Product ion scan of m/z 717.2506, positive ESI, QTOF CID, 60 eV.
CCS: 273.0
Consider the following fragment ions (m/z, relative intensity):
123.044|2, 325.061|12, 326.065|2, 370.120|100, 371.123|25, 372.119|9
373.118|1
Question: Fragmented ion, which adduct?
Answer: [2M+Na]+
Question: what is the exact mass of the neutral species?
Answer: 347.1304
Question: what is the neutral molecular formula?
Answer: C17H21N3O3S
Question: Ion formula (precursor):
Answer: C34H42N6NaO6S2+
Question: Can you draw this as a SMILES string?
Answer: CN(C)C(=O)C1(CNC(=O)c2csc(-c3ccoc3)n2)CCCC1
